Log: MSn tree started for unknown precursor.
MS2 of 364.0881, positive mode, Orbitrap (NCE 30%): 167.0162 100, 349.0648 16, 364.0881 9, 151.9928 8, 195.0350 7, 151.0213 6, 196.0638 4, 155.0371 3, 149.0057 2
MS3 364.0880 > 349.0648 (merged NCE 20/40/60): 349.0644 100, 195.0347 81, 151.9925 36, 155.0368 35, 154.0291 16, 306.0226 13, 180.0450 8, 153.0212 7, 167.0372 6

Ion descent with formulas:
C17H19ClN3O2S+ -(CH3)-> C16H16ClN3O2S+
What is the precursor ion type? [M+H]+
Q: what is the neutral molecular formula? C17H18ClN3O2S
Resolved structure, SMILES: C[S+]([O-])c1cccc(C(=O)N2CCN(c3ccc(Cl)cn3)CC2)c1
